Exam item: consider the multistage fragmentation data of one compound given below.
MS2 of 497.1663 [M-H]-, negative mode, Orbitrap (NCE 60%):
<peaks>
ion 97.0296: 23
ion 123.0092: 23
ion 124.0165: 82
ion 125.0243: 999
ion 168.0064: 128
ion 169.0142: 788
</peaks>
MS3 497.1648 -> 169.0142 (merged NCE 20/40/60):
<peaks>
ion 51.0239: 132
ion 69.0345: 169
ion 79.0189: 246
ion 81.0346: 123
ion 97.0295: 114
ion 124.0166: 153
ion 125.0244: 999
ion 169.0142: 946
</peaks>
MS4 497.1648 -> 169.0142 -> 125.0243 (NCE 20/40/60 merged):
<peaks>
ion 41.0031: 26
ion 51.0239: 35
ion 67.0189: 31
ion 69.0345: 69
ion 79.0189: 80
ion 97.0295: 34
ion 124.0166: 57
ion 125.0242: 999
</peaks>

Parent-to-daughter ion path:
C23H29O12- -(C16H24O7)-> C7H5O5- -(CO2)-> C6H5O3-
Predicted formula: C23H30O12. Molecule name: cypellocarpin A. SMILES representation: C1(O)C(Oc2cc(C(=O)O)cc(O)c2O)OC(COC(=O)C2=CCC(C(C)(C)O)CC2)C(O)C1O. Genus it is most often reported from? Eucalyptus.
